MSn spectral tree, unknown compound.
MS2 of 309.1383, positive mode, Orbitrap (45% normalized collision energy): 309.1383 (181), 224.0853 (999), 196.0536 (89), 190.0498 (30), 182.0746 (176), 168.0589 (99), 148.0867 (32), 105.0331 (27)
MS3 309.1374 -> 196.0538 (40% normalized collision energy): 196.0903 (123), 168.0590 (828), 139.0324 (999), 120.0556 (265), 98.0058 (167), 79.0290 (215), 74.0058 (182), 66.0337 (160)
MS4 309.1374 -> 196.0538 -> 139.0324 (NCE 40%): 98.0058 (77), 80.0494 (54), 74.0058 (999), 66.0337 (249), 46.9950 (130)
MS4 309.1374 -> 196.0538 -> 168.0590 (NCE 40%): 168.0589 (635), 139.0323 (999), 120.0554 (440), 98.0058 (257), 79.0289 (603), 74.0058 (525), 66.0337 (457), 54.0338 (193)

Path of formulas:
C14H21N4O2S+ -(C6H11NO)-> C8H10N3OS+ -(C2H3NO)-> C6H7N2S+
C14H21N4O2S+ -(C6H11NO)-> C8H10N3OS+ -(CO)-> C7H10N3S+
Which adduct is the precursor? [M+H]+
What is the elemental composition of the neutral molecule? C14H20N4O2S
Any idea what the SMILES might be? CSc1nc(C)cc(N2CCOC(C(=O)NC3CC3)C2)n1
